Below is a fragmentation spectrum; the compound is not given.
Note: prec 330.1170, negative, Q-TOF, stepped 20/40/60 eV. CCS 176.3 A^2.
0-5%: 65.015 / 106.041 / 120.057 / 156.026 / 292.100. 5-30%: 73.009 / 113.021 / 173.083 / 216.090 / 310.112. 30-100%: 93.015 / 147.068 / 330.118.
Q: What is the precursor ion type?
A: [M-H]-
Q: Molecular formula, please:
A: C16H15F2N5O
Q: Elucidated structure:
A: c1(NCCNC(=O)c2ccc(F)cc2F)nnc(C)c(C)c1C#N
Q: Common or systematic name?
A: N-{2-[(4-cyano-5,6-dimethylpyridazin-3-yl)amino]ethyl}-2,4-difluorobenzamide
